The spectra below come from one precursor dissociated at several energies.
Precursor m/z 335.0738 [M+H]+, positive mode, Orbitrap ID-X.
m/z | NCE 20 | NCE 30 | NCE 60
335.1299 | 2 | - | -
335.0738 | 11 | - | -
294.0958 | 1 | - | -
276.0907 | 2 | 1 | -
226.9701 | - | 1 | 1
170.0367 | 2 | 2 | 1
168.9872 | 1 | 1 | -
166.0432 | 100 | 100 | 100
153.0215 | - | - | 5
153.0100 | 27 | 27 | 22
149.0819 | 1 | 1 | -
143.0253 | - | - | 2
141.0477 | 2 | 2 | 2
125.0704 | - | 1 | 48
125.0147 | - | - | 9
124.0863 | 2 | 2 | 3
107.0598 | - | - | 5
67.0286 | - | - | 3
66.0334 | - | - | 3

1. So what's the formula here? C15H15ClN4OS
2. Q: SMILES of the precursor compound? Cc1ccc(C(=O)NC(=S)Nc2nc(C)cc(C)n2)c(Cl)c1
